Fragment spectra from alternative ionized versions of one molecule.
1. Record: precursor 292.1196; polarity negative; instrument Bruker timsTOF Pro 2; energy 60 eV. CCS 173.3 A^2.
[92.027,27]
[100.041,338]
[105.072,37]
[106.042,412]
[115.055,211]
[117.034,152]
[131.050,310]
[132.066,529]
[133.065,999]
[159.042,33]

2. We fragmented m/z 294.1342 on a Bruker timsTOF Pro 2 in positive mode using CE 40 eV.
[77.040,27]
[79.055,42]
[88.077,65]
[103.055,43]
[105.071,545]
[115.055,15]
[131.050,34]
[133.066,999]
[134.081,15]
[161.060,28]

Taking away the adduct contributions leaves 293.1269 from 292.1196 as [M-H]-, 293.1269 from 294.1342 as [M+H]+.
Question: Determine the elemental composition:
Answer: C15H19NO5
Question: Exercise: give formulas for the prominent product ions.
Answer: from the [M+H]+ precursor, 133.066 C9H9O+, 105.071 C8H9+, 103.055 C8H7+, 88.077 C4H10NO+, 79.055 C6H7+
Question: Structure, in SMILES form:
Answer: COCCC(NC(=O)C1CCOc2ccccc21)C(=O)O
